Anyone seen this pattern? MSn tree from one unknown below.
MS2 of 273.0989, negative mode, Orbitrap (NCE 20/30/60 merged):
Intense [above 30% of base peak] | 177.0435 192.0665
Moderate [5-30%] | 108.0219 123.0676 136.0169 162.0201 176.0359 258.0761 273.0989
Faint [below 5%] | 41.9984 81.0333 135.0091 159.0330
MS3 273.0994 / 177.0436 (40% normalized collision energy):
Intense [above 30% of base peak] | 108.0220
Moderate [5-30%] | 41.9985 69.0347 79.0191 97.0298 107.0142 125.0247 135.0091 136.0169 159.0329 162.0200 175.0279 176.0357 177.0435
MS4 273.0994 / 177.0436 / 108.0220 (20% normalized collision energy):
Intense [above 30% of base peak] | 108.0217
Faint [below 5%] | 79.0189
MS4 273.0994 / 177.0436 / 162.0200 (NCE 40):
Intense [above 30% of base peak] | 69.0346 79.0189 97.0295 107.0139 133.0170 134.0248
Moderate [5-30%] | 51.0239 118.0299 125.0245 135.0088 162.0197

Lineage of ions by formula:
C13H13N4O3-, minus C4H6N3 gives C9H7NO3-, minus C3H3NO gives C6H4O2-
C13H13N4O3-, minus C4H6N3 gives C9H7NO3-, minus CH3 gives C8H4NO3-
How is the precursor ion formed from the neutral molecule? [M-H]-
Chemical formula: C13H14N4O3
Best-matching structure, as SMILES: O(C)c1ccc(O)c(C(=O)N2CCn3cnnc3C2)c1
